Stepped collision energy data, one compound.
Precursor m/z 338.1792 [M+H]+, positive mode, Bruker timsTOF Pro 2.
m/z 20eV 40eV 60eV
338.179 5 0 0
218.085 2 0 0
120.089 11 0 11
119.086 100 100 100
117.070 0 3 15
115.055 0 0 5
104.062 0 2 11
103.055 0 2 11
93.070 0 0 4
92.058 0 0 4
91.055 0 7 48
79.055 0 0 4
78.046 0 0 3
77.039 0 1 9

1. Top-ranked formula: C18H27NO3S
2. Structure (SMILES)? Cc1cccc(C)c1CN(CC1CCCO1)C1CCS(=O)(=O)C1
